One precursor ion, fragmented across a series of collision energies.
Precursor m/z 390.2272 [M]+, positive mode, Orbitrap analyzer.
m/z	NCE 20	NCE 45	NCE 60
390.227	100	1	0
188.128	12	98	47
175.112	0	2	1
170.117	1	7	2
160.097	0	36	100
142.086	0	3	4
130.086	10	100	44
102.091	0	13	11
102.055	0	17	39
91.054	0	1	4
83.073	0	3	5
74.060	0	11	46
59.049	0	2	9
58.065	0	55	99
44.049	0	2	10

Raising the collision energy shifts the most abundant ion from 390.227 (C22H32NO5+) to 160.097 (C7H14NO3+).
Fragments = 188.128 C9H18NO3+, 160.097 C7H14NO3+, 130.086 C6H12NO2+, 102.091 C5H12NO+, 102.055 C4H8NO2+, 74.060 C3H8NO+, 58.065 C3H8N+, 44.049 C2H6N+
Formula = C22H32NO5+
Smiles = CCOC(=O)C[N+]1(C)CCC(OC(=O)C(O)(c2ccccc2)C2CCCC2)C1
Name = Sofpironium
